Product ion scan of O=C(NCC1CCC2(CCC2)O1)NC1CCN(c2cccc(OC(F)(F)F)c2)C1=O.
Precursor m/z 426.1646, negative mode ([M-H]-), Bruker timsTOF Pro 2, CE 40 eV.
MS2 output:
No.	mass/charge	int	label
1	84.9908	100	CF3O-
2	176.0325	61	C7H5F3NO-
3	193.1340	10	C11H17N2O-
4	194.1172	9
5	202.0489	24	C9H7F3NO-
6	209.1296	47	C11H17N2O2-
7	214.0488	81	C10H7F3NO-
8	222.1025	49
9	223.1088	57	C11H15N2O3-
10	237.1234	18	C12H17N2O3-
11	249.1244	23	C13H17N2O3-
12	259.0696	14	C11H10F3N2O2-
13	285.0479	13
14	312.1360	21
15	381.1458	9	C19H20F3N2O3-
16	426.1649	88	C20H23F3N3O4-
Collision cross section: 203.6
